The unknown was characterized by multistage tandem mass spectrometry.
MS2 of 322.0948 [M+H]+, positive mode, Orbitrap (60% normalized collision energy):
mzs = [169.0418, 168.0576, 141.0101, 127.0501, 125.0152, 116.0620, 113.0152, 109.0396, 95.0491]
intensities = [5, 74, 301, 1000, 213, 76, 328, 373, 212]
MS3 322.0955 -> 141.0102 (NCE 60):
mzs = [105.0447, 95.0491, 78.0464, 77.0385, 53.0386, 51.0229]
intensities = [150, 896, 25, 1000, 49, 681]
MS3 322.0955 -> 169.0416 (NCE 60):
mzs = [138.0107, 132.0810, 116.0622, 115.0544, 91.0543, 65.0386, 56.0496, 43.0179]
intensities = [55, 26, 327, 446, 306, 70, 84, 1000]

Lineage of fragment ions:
C15H17ClN3O3+ -(C8H11N3O2)-> C7H6ClO+
C15H17ClN3O3+ -(C6H7N3O2)-> C9H10ClO+
FORMULA: C15H16ClN3O3
SMILES: CCC(NC(=O)c1cc(C)[nH]n1)(C(=O)O)c1ccc(Cl)cc1
